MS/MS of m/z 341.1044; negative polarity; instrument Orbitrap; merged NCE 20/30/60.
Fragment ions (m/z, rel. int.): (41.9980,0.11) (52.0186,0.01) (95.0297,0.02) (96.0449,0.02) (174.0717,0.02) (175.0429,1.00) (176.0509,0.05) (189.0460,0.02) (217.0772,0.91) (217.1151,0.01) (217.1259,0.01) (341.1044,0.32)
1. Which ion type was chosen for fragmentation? [M-H]-
2. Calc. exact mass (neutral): 342.1128
3. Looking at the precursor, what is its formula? C17H14FN4O3-
4. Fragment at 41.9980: CNO-
5. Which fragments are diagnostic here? 41.9980 = cyanate
6. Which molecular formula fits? C17H15FN4O3
7. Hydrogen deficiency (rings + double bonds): 12
8. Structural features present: amide, benzene ring, aryl fluoride
9. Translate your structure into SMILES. Cc1cc(NC(=O)C(C)n2nc(-c3ccc(F)cc3)ccc2=O)on1
